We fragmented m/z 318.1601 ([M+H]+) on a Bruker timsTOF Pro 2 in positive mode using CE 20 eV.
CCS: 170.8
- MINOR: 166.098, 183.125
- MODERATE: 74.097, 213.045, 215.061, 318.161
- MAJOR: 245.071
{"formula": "C12H23N5O3S", "smiles": "COCc1nc2n(n1)CCCC2NS(=O)(=O)N(C)C(C)C"}
